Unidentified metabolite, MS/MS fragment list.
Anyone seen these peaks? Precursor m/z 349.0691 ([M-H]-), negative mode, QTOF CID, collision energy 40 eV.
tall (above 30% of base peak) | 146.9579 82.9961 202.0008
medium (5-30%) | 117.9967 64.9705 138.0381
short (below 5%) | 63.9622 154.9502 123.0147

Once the [M-H]- adduct is accounted for, M = 349.0691 + 1.0073 = 350.0764 Da.
126 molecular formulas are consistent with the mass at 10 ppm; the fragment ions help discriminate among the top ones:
C14H18ClF2N2O2P +0.4 ppm, 93%
C16H18N2O3S2 +1.4 ppm, 100%
C13H19FN2O4S2 -1.9 ppm, 100%
C9H16F2N2O10 -2.6 ppm, 92%
Coverage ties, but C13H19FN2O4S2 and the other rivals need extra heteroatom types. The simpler C16H18N2O3S2 is right (+1.4 ppm; RDBE 9).
Peak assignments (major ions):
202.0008 C7H8NO2S2-, loss of C9H9NO
146.9579 C4H3O2S2-, loss of C12H14N2O
117.9967 C3H4NO2S-, loss of C13H13NOS
82.9961 C4H3S-, loss of C12H14N2O3S
64.9705 HO2S-, loss of C16H16N2OS
Fragment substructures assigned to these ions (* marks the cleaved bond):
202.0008 *c1sccc1S(=O)(=O)NC1CC1
146.9579 *c1sccc1S(*)(=O)=O
117.9967 *S(=O)(=O)NC1CC1
82.9961 *c1ccsc1*
Candidate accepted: Cc1cccc(NC(=O)c2sccc2S(=O)(=O)NC2CC2)c1C, C16H18N2O3S2.
